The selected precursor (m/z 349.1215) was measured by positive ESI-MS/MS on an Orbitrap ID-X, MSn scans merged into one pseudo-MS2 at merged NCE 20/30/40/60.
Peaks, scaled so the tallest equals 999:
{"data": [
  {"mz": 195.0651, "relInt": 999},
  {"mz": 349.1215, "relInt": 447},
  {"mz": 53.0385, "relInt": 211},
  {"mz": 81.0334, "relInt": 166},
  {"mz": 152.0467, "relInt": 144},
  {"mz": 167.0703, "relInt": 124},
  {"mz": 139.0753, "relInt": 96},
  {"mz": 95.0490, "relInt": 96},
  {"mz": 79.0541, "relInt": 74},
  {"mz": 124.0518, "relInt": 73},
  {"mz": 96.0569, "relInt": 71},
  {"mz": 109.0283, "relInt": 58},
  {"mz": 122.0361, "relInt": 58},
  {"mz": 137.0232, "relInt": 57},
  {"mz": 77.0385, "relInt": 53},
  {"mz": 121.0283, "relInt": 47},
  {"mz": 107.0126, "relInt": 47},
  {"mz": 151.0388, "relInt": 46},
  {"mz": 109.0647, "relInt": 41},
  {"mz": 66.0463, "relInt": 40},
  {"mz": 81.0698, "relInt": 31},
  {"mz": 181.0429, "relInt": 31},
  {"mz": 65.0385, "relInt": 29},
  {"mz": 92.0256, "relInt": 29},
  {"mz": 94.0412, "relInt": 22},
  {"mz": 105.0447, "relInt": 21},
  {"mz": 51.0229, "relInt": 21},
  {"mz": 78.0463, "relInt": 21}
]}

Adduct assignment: [M+H]+. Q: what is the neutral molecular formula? C17H20N2O4S. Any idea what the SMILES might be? COc1cc(C(=O)Nc2nc3c(s2)CCCC3)cc(OC)c1OC.
